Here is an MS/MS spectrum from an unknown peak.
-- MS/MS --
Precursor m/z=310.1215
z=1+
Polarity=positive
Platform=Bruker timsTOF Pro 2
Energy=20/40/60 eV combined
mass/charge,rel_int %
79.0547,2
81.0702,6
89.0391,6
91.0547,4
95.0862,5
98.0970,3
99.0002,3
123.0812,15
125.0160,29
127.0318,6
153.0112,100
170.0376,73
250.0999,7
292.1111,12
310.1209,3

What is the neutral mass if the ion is [M+H]+? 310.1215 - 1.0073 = 309.1142 Da.
39 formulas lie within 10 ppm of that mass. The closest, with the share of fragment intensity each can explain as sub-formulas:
C8H20N7O2PS +1.8 ppm, 98%
C16H20ClNO3 +3.4 ppm, 100%
C15H20NO4P +4.0 ppm, 100%
C10H18F2N5O2P -7.7 ppm, 95%
C8H17FN7O3P +9.0 ppm, 100%
Peak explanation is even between C16H20ClNO3 and C15H20NO4P. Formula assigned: C16H20ClNO3 (+3.4 ppm, RDBE 7).
Given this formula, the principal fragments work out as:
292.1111 C16H19ClNO2+, loss of water (H2O)
250.0999 C14H17ClNO+, loss of acetic acid (C2H4O2)
170.0376 C8H9ClNO+, loss of C8H12O2
153.0112 C8H6ClO+, loss of C8H15NO2
127.0318 C7H8Cl+, loss of C9H13NO3
125.0160 C7H6Cl+, loss of C9H15NO3; chlorobenzyl
123.0812 C8H11O+, loss of C8H10ClNO2
89.0391 C7H5+, loss of C9H16ClNO3
81.0702 C6H9+, loss of C10H12ClNO3
These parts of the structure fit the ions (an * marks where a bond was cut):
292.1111 *C(=O)CC1(NC(=O)c2ccc(C)cc2Cl)CCCCC1
250.0999 *C1(NC(=O)c2ccc(C)cc2Cl)CCCCC1
170.0376 *NC(=O)c1ccc(C)cc1Cl
153.0112 *C(=O)c1ccc(C)cc1Cl
Answer: C16H20ClNO3, Cc1ccc(C(=O)NC2(CC(=O)O)CCCCC2)c(Cl)c1
